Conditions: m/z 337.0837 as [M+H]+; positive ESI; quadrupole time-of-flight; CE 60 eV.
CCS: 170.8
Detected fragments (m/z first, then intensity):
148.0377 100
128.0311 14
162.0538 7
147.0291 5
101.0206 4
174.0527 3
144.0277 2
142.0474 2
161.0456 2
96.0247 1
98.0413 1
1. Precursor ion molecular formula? C13H16F3N2O3S+
2. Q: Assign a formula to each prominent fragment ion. 148.0377 C6H5F3N+; 128.0311 C6H4F2N+
3. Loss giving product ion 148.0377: C7H11NO3S
4. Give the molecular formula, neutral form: C13H15F3N2O3S
5. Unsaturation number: 6
6. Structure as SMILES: CC1CN(C(=O)c2ccncc2C(F)(F)F)CCS(=O)(=O)C1
7. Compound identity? 6-methyl-4-[3-(trifluoromethyl)pyridine-4-carbonyl]-1lambda6,4-thiazepane-1,1-dione
